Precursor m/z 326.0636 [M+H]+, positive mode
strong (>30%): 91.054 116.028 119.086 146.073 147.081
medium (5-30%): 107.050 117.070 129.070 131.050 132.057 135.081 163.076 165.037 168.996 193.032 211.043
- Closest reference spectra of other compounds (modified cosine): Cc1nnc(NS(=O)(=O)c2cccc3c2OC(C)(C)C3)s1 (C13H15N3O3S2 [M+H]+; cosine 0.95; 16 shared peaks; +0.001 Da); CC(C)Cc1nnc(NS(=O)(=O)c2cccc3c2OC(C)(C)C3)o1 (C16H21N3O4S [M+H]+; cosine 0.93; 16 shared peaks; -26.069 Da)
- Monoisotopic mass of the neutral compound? 325.0555
- Candidate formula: C13H15N3O3S2
- Which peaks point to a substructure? 91.054 = benzyl/tropylium
- Number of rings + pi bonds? 8
- SMILES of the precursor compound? CN(c1nncs1)S(=O)(=O)c1cccc2c1OC(C)(C)C2
- Which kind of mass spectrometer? Bruker timsTOF Pro 2
- Which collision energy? 40 eV
- Collision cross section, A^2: 163.1
